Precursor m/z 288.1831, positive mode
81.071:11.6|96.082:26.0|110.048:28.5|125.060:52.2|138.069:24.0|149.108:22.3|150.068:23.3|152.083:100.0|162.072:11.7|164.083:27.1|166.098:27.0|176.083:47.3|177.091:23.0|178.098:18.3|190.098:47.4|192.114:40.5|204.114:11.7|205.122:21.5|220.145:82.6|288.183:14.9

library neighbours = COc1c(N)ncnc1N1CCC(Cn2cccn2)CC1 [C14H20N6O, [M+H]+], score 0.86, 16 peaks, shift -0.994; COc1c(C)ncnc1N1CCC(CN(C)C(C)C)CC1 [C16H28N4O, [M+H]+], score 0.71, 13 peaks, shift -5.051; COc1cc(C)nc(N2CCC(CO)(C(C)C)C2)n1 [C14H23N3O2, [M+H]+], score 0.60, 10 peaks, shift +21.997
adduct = [M+H]+
candidate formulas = C12H22FN5O2 (+0.2 ppm), C13H26N3O2P (-1.5 ppm), C15H21N5O (+4.2 ppm); 10 CHNOPSFCl formulas within 10 ppm
formula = C15H21N5O
smiles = COc1c(C)ncnc1N1CCC(Cn2cccn2)CC1
instrument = Bruker timsTOF Pro 2
collision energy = 40 eV
